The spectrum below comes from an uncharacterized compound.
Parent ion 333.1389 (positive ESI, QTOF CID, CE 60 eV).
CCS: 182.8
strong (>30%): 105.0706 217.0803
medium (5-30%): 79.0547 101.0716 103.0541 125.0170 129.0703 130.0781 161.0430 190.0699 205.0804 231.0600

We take [M+H]+, so the intact neutral weighs 333.1389 - 1.0073 = 332.1316 Da.
formula_candidates=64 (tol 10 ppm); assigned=C16H20N4O2S; error=+2.8 ppm; rdbe=9
Explaining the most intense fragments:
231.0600 C12H11N2OS+, loss of C4H10N2O
217.0803 C12H13N2S+, loss of C4H8N2O2
205.0804 C11H13N2S+, loss of C5H8N2O2
190.0699 C11H12NS+, loss of C5H9N3O2
125.0170 C5H5N2S+, loss of C11H16N2O2
105.0706 C8H9+, loss of C8H12N4O2S
103.0541 C8H7+, loss of C8H14N4O2S
101.0716 C4H9N2O+, loss of C12H12N2OS
79.0547 C6H7+, loss of C10H14N4O2S
Result: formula C16H20N4O2S, SMILES Cc1cccc(Cc2cnc(NC(=O)CN(C)CC(N)=O)s2)c1
Similar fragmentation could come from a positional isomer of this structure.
